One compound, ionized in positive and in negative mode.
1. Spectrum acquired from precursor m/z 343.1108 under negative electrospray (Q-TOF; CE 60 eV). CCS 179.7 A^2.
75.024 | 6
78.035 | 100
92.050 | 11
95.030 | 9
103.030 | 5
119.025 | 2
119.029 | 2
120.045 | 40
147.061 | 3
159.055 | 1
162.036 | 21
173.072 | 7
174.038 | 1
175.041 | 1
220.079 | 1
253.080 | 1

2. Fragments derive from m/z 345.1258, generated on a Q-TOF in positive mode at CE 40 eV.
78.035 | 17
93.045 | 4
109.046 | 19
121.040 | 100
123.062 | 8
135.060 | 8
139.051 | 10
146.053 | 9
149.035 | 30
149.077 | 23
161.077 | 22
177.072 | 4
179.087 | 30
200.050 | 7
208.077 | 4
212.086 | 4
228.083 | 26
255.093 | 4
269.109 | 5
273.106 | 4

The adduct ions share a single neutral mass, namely 344.1181 from 343.1108 as [M-H]-; 344.1185 from 345.1258 as [M+H]+.
Q: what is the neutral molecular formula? C18H17FN2O4. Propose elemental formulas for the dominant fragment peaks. from the [M-H]- precursor, 173.072 C10H9N2O-; 162.036 C9H5FNO-; 95.030 C6H4F-; 92.050 C6H6N-; 78.035 C5H4N-. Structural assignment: O=C(NC1(c2cccc(F)c2)CCOCC1)c1ccnc(C(=O)O)c1.
